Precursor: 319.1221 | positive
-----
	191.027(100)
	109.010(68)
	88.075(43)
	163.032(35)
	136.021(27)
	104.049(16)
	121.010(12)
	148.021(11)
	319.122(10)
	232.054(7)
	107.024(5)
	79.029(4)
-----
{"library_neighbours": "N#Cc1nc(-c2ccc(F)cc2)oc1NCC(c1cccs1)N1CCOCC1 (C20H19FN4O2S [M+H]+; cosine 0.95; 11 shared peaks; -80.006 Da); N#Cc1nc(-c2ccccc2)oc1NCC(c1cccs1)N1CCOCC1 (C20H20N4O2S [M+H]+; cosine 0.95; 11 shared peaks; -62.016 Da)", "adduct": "[M+H]+", "formula": "C15H18N4O2S", "fragments": "163.032 C8H7N2S+; 136.021 C7H6NS+; 121.010 C7H5S+; 109.010 C6H5S+; 88.075 C4H10NO+", "rdbe": "9", "smiles": "Cc1nc(C#N)c(NCC(c2cccs2)N2CCOCC2)o1", "instrument": "Orbitrap ID-X", "collision_energy": "merged NCE 15/20/60"}
